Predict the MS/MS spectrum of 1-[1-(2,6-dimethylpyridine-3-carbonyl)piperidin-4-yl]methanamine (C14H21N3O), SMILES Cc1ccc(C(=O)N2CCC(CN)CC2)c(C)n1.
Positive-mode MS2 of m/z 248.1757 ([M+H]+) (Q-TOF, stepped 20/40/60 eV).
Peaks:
248.176,"1.00" <C14H22N3O+>; 136.076,"0.13" <C8H10NO+>; 134.060,"0.54" <C8H8NO+>; 108.082,"0.03" <C7H10N+>
106.066,"0.43" <C7H8N+>; 98.097,"0.05" <C6H12N+>; 91.042,"0.03" <C6H5N+>; 79.055,"0.06" <C6H7+>
77.039,"0.09" <C6H5+>
